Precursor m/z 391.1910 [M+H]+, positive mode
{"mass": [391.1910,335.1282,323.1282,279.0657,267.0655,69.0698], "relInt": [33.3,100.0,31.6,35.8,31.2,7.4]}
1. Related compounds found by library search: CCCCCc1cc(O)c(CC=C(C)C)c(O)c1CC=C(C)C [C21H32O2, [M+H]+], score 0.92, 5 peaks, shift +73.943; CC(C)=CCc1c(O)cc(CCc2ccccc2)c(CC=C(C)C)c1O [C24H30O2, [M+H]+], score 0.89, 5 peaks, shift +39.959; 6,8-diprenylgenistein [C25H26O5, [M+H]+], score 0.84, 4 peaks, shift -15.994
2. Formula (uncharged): C25H26O4
3. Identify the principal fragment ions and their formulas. 335.1282 C21H19O4+; 323.1282 C20H19O4+; 279.0657 C17H11O4+; 267.0655 C16H11O4+; 69.0698 C5H9+
4. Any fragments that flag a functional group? 69.0698 = prenyl cation
5. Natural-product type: Shikimates and Phenylpropanoids > Isoflavonoids
6. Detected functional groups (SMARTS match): phenol; benzene ring; prenyl
7. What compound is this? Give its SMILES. c1c(-c2coc3c(CC=C(C)C)c(O)ccc3c2=O)ccc(O)c1CC=C(C)C
8. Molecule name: Erysubin f
9. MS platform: Orbitrap ID-X
10. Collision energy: 30% (normalized)
